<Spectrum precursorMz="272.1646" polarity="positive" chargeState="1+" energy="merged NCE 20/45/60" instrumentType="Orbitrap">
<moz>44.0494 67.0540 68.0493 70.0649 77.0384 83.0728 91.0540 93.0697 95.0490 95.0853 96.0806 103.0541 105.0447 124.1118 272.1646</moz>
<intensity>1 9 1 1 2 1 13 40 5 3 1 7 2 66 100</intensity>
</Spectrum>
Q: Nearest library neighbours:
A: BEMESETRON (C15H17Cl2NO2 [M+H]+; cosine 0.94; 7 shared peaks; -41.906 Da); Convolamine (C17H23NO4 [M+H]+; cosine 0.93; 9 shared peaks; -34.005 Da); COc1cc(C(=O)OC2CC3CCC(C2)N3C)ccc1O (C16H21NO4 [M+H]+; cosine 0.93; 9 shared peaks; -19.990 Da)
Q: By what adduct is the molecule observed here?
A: [M+H]+
Q: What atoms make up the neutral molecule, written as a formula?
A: C17H21NO2
Q: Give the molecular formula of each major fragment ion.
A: 124.1118 C8H14N+, 103.0541 C8H7+, 93.0697 C7H9+, 91.0540 C7H7+, 67.0540 C5H7+
Q: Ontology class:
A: Tropane alkaloids
Q: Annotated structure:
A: C=C(C(=O)OC1CC2CCC(C1)N2C)c1ccccc1
Q: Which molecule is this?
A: Atropamine (Apoatropin)
